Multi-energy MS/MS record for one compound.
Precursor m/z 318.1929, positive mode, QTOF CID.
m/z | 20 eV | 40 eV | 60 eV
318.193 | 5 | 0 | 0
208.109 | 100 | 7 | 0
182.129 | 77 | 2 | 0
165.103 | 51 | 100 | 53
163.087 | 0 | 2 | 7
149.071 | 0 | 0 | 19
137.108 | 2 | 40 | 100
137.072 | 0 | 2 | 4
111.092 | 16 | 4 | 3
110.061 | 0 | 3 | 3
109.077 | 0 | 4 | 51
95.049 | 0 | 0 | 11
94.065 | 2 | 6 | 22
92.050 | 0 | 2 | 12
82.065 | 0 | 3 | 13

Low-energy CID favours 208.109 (C10H14N3O2+), whereas high-energy CID favours 137.108 (C8H13N2+).
ADDUCT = [M+H]+
FRAGMENTS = 208.109 C10H14N3O2+, 182.129 C9H16N3O+, 165.103 C9H13N2O+, 149.071 C8H9N2O+, 137.108 C8H13N2+, 111.092 C6H11N2+, 109.077 C6H9N2+, 94.065 C6H8N+
FORMULA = C16H23N5O2
SMILES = CCc1n[nH]c(=O)c(CNC(=O)NCCn2cccc2)c1CC
